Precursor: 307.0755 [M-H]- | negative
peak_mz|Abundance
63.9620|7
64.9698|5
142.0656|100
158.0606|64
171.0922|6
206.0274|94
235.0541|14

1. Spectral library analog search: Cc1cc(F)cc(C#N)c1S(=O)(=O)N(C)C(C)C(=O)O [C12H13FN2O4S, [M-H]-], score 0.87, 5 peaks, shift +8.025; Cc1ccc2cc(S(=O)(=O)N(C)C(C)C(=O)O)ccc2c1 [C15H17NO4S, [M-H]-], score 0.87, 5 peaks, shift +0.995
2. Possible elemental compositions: C14H16N2O4S (-1.0 ppm), C7H19ClFN4O4P (+3.7 ppm), C14H19ClF2OS (+4.7 ppm), C6H16Cl2F2N8 (-5.0 ppm); 35 CHNOPSFCl formulas within 5 ppm
3. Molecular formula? C14H16N2O4S
4. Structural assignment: CN(C(C)C(=O)O)S(=O)(=O)c1cc(C)cc2cccnc12
5. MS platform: Orbitrap ID-X
6. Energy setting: 30% (normalized)
